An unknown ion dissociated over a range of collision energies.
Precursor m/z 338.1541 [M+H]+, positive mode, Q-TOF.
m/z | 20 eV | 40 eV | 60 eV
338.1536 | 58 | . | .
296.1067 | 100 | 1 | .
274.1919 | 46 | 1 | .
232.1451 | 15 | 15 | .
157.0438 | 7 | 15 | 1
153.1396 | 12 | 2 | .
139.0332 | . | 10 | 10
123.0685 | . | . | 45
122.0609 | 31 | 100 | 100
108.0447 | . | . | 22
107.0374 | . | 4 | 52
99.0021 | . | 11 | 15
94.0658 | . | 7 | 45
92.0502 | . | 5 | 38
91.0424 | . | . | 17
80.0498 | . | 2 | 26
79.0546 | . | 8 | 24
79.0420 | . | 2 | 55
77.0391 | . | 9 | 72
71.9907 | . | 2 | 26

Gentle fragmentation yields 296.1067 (C13H18N3O3S+) as the main ion, while stronger fragmentation makes 122.0609 (C7H8NO+) the main ion.
1. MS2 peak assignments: 296.1067 C13H18N3O3S+; 157.0438 C6H9N2OS+; 153.1396 C9H17N2+; 139.0332 C6H7N2S+; 123.0685 C7H9NO+; 122.0609 C7H8NO+; 108.0447 C6H6NO+; 107.0374 C6H5NO+
2. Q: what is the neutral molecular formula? C16H23N3O3S
3. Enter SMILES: O=S(=O)(Cc1cccc(OC)n1)c1ncc(C(C)C)n1C(C)C
